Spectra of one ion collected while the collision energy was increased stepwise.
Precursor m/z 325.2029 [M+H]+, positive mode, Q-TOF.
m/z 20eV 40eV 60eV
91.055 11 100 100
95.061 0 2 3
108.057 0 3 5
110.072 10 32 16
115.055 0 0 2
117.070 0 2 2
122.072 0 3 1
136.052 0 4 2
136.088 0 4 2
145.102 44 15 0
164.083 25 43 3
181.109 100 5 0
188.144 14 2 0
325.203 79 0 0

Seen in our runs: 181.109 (C8H13N4O+) tops the low-energy scan, 91.055 (C7H7+) tops the high-energy scan.
{"fragments": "188.144 C13H18N+; 181.109 C8H13N4O+; 164.083 C8H10N3O+; 145.102 C11H13+; 110.072 C5H8N3+; 91.055 C7H7+", "formula": "C19H24N4O", "smiles": "Cn1cc(N2CCC(NC3CCCC3c3ccccc3)C2=O)cn1"}
